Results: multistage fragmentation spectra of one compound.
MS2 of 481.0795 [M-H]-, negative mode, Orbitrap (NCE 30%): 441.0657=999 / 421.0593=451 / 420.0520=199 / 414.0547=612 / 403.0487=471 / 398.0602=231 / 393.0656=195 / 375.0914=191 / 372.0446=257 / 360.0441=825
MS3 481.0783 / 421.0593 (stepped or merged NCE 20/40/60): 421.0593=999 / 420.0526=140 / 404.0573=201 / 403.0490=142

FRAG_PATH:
C23H13ClF3N6O-, minus F3H3 gives C23H10ClN6O-
- Molecular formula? C23H14ClF3N6O
- Deduced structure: [O-][n+]1cccc(-c2nc3c(Cl)cccc3cc2C(Nc2ncnc3cccnc23)C(F)(F)F)c1
- Which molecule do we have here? Seletalisib
